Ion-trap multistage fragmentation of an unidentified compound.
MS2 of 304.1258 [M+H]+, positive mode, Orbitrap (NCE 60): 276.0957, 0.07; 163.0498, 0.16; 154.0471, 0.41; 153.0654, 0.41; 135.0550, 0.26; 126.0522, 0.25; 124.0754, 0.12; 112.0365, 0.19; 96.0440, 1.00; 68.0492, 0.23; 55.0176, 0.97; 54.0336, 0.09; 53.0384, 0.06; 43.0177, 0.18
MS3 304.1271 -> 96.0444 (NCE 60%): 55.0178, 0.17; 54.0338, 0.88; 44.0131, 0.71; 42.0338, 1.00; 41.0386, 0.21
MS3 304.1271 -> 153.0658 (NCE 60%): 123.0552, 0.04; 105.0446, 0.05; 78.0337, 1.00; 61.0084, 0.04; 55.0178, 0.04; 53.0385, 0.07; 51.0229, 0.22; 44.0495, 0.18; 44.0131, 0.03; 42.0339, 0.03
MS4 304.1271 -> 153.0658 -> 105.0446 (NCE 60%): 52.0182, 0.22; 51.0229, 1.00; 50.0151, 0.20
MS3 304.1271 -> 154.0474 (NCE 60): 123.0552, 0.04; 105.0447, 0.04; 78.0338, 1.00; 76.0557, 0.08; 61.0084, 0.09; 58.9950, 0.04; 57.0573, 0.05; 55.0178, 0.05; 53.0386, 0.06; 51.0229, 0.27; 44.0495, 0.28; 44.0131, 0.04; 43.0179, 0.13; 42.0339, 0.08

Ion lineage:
C13H17F3N3O2+ -(C8H10N2O)-> C5H7F3NO+
Question: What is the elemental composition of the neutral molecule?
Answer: C13H16F3N3O2
Question: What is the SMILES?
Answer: C1CC(c2cc(=O)n(CC(=O)N(C)CC(F)(F)F)cn2)C1
